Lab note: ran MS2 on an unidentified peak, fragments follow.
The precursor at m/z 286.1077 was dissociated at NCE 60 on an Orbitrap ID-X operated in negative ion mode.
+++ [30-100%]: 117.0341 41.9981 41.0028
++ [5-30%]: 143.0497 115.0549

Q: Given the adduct [M-H]-, what is the neutral mass? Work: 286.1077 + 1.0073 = 287.1150 Da.
14 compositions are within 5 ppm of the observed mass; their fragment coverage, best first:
C10H18N5O3P +0.9 ppm, 100%
C9H14FN7O3 +2.7 ppm, 100%
C16H17NO4 -2.7 ppm, 100%
Coverage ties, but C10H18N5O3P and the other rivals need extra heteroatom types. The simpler C16H17NO4 is right (-2.7 ppm; RDBE 9).
Product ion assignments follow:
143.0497 C10H7O-, loss of C6H9NO3
115.0549 C9H7-, loss of C7H9NO4
41.9981 CNO-, loss of C15H16O3; cyanate
41.0028 C2HO-, loss of C14H15NO3
Annotated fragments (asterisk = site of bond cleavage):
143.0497 *c1occc1-c1ccccc1
Our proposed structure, O=C(O)CCCCNC(=O)c1occc1-c1ccccc1, matches the formula C16H17NO4.
